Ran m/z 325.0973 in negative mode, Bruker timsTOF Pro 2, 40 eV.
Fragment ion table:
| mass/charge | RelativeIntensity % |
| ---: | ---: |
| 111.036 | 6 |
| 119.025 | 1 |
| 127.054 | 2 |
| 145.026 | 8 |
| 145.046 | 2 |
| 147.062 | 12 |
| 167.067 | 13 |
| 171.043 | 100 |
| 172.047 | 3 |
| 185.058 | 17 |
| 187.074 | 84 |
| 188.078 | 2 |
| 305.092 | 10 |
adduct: [M-H]-
precursor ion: C16H13F4N2O-
formula: C16H14F4N2O
rdbe: 9
groups: amide; benzene ring; pyridine; trifluoromethyl; aryl fluoride
smiles: n1ccc(NC(=O)C(CC)c2cccc(C(F)(F)F)c2)c(F)c1
